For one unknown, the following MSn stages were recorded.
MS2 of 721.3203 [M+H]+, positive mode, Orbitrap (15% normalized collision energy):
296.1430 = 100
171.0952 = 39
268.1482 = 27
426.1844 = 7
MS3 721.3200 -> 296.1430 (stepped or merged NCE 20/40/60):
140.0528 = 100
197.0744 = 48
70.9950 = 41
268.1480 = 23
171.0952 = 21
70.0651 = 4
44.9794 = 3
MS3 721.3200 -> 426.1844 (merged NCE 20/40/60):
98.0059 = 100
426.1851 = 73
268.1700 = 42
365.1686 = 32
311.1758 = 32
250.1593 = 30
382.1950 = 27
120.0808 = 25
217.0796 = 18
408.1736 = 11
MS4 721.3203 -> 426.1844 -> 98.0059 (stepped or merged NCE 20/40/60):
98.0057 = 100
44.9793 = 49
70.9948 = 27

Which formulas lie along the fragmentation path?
C37H49N6O5S2+ -(C23H27N3O3S)-> C14H22N3O2S+
C37H49N6O5S2+ -(C14H21N3O2S)-> C23H28N3O3S+ -(C19H24N2O3)-> C4H4NS+
{"formula": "C37H48N6O5S2", "smiles": "CC(C)c1nc(CN(C)C(=O)NC(C(=O)NC(Cc2ccccc2)CC(O)C(Cc2ccccc2)NC(=O)OCc2cncs2)C(C)C)cs1", "name": "ritonavir"}
